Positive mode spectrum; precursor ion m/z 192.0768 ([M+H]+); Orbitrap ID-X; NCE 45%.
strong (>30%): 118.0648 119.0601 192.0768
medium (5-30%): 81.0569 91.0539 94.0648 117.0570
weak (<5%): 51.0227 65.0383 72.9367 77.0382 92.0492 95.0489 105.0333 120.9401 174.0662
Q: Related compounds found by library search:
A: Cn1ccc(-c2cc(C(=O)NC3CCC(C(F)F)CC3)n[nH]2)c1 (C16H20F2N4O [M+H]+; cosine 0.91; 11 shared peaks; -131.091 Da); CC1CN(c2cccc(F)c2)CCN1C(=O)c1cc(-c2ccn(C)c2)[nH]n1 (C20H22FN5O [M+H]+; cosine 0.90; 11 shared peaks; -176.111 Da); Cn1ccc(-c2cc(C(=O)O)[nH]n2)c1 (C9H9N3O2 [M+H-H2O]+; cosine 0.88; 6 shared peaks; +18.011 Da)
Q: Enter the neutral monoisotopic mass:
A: 191.0695
Q: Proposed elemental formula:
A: C9H9N3O2
Q: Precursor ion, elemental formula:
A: C9H10N3O2+
Q: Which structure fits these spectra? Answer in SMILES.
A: c1(C(=O)O)cc(-c2cccn2C)n[nH]1
